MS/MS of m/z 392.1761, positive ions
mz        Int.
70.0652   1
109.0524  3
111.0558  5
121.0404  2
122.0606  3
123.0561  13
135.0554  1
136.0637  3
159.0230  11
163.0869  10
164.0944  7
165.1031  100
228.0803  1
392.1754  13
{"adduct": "[M+H]+", "candidate_formulas": "C18H22F5N3O (+1.3 ppm), C18H25N5O3S (+2.6 ppm), C14H31ClFN3O4S (-5.0 ppm), C23H25N3OS (-7.7 ppm); 98 CHNOPSFCl formulas within 10 ppm", "formula": "C18H25N5O3S", "fragments": "165.1031 C9H13N2O+, 163.0869 C9H11N2O+, 123.0561 C6H7N2O+", "smiles": "Cc1cnn(C)c1S(=O)(=O)N1CCC(Oc2cccnc2N2CCCC2)C1", "instrument": "Bruker timsTOF Pro 2", "collision_energy": "40 eV", "ccs": "185.2"}
